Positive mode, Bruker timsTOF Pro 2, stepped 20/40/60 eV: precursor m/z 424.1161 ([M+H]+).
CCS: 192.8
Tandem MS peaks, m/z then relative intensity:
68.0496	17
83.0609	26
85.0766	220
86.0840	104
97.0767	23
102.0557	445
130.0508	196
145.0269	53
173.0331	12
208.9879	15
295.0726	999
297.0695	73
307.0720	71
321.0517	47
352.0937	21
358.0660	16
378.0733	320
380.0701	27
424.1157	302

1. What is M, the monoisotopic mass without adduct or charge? 423.1076
2. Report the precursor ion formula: C16H21F3N3O5S+
3. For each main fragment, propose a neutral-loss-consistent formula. 378.0733 C14H15F3N3O4S+, 321.0517 C12H12F3N2O3S+, 307.0720 C12H14F3N2O2S+, 130.0508 C5H8NO3+, 102.0557 C4H8NO2+, 86.0840 C4H10N2+, 85.0766 C4H9N2+
4. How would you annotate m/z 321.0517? C12H12F3N2O3S+
5. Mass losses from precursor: C2H6O (ethanol) to 378.0733
6. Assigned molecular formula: C16H20F3N3O5S
7. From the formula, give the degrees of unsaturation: 7
8. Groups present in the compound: amide; sulfonamide; carbamate; benzene ring; piperazine; trifluoromethyl
9. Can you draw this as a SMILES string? CCOC(=O)NCC(=O)N1CCN(S(=O)(=O)c2cccc(C(F)(F)F)c2)CC1
